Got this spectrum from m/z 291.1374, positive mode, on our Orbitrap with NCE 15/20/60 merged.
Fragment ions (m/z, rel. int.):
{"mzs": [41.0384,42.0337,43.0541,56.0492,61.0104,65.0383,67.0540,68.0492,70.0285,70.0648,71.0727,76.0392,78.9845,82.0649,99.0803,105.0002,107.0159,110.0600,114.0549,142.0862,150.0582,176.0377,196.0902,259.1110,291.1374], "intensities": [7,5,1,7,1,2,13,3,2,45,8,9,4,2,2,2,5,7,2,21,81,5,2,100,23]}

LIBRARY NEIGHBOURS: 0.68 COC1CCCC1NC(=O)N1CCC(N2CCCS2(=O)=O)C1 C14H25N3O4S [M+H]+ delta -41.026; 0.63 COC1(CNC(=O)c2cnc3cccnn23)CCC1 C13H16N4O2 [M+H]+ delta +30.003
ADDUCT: [M+H]+
NEUTRAL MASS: 290.1300
FORMULA: C12H22N2O4S
FRAGMENTS: 259.1110 C11H19N2O3S+; 150.0582 C5H12NO2S+; 142.0862 C7H12NO2+; 110.0600 C6H8NO+; 71.0727 C4H9N+; 70.0648 C4H8N+; 67.0540 C5H7+; 41.0384 C3H5+
SMILES: COC1(CNC(=O)N2CCS(=O)(=O)CC2C)CCC1
